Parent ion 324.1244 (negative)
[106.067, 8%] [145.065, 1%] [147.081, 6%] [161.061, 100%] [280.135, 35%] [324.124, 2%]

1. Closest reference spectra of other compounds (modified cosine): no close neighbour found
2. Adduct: [M-H]-
3. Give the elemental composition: C19H19NO4
4. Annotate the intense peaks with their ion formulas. 280.135 C18H18NO2-; 161.061 C10H9O2-; 147.081 C10H11O-; 106.067 C7H8N-
5. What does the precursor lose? CO2 (carbon dioxide) to 280.135
6. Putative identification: 2-[3-(5,6-dimethyl-2,3-dihydro-1-benzofuran-3-amido)phenyl]acetic acid
7. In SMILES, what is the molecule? Cc1cc2c(cc1C)C(C(=O)Nc1cccc(CC(=O)O)c1)CO2
8. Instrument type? Bruker timsTOF Pro 2
9. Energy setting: 20/40/60 eV combined
10. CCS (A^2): 184.0
